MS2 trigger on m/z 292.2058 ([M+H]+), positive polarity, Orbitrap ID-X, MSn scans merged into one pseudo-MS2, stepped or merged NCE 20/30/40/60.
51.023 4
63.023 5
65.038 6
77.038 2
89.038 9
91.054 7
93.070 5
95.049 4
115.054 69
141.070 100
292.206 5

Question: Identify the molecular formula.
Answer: C21H25N
Question: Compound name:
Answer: terbinafine
Question: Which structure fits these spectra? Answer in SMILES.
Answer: CN(CC=CC#CC(C)(C)C)Cc1cccc2ccccc12
